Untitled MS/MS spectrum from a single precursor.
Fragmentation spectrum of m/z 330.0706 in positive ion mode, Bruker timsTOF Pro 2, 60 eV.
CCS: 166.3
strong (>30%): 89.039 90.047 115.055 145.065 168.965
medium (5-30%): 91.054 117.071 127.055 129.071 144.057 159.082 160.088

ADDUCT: [M+H]+
FORMULA: C14H20BrNO3
SMILES: CCC(=O)NCC(CO)Cc1cc(Br)ccc1OC
